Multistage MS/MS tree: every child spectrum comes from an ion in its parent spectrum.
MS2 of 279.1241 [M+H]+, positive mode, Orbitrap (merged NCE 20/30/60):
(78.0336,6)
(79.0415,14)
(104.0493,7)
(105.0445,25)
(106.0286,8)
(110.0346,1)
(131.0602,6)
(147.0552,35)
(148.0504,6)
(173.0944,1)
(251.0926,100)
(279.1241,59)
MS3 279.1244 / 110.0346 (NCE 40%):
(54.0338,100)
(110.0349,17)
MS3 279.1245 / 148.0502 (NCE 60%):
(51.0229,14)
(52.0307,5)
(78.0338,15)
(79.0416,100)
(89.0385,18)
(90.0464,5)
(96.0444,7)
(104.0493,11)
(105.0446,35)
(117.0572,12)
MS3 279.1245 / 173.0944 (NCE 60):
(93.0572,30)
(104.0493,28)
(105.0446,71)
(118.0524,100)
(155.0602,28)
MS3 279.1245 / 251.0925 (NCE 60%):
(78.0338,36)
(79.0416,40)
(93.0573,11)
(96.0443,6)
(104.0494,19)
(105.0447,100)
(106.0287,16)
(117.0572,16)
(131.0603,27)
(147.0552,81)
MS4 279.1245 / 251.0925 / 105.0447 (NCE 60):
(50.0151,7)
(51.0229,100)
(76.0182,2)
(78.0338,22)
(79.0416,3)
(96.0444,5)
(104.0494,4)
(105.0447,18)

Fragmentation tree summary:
C16H15N4O+, minus C9H9N gives C7H6N3O+
C16H15N4O+, minus C6H4NO gives C10H11N3+
C16H15N4O+, minus C2H4 gives C14H11N4O+, minus C8H6N2O gives C6H5N2+
{"formula": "C16H14N4O", "smiles": "c1cc(-c2nc(C3(c4ccncc4)CCC3)no2)ccn1"}
